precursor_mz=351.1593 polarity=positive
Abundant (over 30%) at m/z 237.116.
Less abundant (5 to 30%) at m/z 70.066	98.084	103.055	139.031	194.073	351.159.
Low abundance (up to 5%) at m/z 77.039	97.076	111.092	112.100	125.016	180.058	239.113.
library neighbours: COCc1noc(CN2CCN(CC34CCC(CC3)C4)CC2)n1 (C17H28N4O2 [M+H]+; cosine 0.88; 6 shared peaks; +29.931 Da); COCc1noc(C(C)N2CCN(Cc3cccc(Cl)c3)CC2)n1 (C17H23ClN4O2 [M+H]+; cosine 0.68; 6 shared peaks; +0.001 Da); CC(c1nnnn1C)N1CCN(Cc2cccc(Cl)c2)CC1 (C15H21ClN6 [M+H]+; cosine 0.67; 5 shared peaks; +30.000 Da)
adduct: [M+H]+
formula: C17H23ClN4O2
fragments: 237.116 C13H18ClN2+; 194.073 C11H13ClN+; 139.031 C8H8Cl+; 103.055 C8H7+; 98.084 C5H10N2+
groups: methoxy, tertiary amine, benzene ring, piperazine, aryl chloride
name: 1-[2-(4-chlorophenyl)ethyl]-4-{[3-(methoxymethyl)-1,2,4-oxadiazol-5-yl]methyl}piperazine
smiles: n1oc(CN2CCN(CCc3ccc(Cl)cc3)CC2)nc1COC
instrument: Bruker timsTOF Pro 2
collision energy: 20/40/60 eV combined
ccs: 181.0
